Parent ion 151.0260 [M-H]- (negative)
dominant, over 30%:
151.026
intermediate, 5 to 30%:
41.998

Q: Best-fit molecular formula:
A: C5H4N4O2
Q: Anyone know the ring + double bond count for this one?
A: 6
Q: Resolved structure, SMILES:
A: O=c1nc2[nH][nH]cc-2c(=O)[nH]1
Q: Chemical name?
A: Oxypurinol
Q: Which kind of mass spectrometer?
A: Orbitrap ID-X
Q: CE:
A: NCE 20%
